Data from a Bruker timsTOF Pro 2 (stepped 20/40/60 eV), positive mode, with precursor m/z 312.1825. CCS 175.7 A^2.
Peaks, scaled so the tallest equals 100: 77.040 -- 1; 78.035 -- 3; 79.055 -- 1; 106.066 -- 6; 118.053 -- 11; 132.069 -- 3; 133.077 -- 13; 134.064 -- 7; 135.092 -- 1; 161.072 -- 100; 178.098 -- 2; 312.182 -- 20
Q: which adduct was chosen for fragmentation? [M+H]+
Monoisotopic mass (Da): 311.1746
Formula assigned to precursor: C17H22N5O+
Assign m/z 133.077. C8H9N2+
Candidate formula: C17H21N5O
What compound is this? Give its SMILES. O=C(c1ccc(NC2CC2)nc1)N1CCCC(c2ccn[nH]2)C1
Library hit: N-cyclopropyl-5-[3-(1H-pyrazol-5-yl)piperidine-1-carbonyl]pyridin-2-amine
